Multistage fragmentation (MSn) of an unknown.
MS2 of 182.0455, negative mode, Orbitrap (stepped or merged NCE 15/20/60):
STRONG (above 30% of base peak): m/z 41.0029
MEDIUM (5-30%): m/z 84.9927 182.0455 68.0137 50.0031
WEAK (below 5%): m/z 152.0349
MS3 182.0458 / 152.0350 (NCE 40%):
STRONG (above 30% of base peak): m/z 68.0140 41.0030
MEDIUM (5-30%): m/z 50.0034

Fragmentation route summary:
C8H8NO4-, minus CH2O gives C7H6NO3-
{"adduct": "[M-H]-", "formula": "C8H9NO4", "name": "3-(3-methyloxetan-3-yl)-1,2-oxazole-4-carboxylic acid", "smiles": "CC1(c2nocc2C(=O)O)COC1"}
